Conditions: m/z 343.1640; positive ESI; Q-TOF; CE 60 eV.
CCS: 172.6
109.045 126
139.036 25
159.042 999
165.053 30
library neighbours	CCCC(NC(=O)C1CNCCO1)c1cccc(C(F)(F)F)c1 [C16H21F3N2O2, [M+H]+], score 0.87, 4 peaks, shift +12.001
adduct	[M+H]+
formula	C17H21F3N2O2
precursor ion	C17H22F3N2O2+
groups	amide, benzene ring, trifluoromethyl
smiles	CCC(=O)NCC(=O)NCC1(c2cccc(C(F)(F)F)c2)CCC1
name	N-{[({1-[3-(trifluoromethyl)phenyl]cyclobutyl}methyl)carbamoyl]methyl}propanamide
